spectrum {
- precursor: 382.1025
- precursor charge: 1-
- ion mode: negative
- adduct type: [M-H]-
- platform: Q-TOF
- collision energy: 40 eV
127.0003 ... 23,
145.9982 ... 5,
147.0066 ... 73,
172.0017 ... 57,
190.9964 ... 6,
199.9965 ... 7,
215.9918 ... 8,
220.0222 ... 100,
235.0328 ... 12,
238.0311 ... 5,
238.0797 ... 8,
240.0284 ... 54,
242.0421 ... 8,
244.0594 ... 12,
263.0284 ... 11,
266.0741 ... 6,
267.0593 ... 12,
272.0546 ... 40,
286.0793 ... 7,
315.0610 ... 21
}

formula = C17H16F3N3O4
smiles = C1C(OC)CC(c2nc(C3CC3)no2)N1C(=O)c1cc(F)c(F)c(O)c1F
